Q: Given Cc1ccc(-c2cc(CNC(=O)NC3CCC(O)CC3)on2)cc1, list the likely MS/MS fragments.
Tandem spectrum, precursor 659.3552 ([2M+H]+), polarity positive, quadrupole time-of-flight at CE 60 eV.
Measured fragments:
- 30-100%: 172.076,189.103
- 5-30%: 98.097,132.081,187.087,215.082
- 0-5%: 72.045,81.070
Collision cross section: 269.0
